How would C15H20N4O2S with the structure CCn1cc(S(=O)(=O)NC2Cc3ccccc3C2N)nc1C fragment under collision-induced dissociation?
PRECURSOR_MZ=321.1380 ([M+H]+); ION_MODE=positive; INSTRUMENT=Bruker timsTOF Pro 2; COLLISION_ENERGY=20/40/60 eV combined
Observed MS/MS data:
100.022 21
103.055 66 C8H7+
111.092 38 C6H11N2+
115.033 31 C4H7N2S+
130.066 599 C9H8N+
131.074 999 C9H9N+
157.044 44 C6H9N2OS+
159.059 138
175.054 51
240.150 30
304.112 348 C15H18N3O2S+
306.110 31
